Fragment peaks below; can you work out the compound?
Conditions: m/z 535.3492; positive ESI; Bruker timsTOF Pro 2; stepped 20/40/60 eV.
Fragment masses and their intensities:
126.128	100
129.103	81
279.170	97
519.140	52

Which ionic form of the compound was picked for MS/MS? [2M+Na]+. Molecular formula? C13H24N2O3. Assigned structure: CCCN1CCCCC1C(=O)N(C)CCC(=O)O.
